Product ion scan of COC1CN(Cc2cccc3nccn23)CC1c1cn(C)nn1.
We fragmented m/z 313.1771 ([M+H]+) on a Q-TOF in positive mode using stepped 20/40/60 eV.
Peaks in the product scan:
Low (<5%) at m/z 77.0389	78.0343 [C5H4N+]	80.0496 [C5H6N+]	104.0498	107.0601 [C6H7N2+]	111.0677	121.0766 [C7H9N2+]	124.0757.
Mid (5-30%) at m/z 94.0655 [C6H8N+]	119.0608 [C7H7N2+]	126.0915	133.0743	135.0919	195.1246 [C9H15N4O+].
High (>30%) at m/z 131.0608 [C8H7N2+]	313.1780 [C16H21N6O+].
